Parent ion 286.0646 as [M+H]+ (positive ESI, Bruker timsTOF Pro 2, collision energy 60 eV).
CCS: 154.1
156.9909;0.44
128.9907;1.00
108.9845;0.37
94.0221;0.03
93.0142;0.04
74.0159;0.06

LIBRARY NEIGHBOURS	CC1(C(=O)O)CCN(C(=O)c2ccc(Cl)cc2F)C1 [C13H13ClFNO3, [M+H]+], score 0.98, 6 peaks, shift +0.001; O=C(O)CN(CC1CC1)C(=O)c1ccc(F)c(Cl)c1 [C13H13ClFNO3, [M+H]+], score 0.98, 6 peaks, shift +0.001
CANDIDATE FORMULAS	C13H13ClFNO3 (+1.8 ppm), C13H16ClNO2S (-6.0 ppm), C7H13F5NO3P (+7.0 ppm), C10H11N3O7 (-8.3 ppm); 42 CHNOPSFCl formulas within 10 ppm
FORMULA	C13H13ClFNO3
PRECURSOR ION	C13H14ClFNO3+
SMILES	O=C(O)C1CCCN(C(=O)c2cccc(F)c2Cl)C1
